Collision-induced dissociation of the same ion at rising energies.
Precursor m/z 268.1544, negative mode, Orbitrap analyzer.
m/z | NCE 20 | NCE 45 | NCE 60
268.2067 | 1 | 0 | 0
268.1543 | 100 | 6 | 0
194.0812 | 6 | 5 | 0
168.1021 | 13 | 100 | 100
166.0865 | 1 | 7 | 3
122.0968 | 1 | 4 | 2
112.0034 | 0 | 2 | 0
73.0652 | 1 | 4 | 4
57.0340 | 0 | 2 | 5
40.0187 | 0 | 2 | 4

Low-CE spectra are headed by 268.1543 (C14H22NO4-); high-CE spectra are headed by 168.1021 (C9H14NO2-).
Adduct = [M-H]-
Fragments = 168.1021 C9H14NO2-
Formula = C14H23NO4
Name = Boc-L-Octahydroindole-2-carboxylic acid
Smiles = CC(C)(C)OC(=O)N1C(C(=O)O)CC2CCCCC21
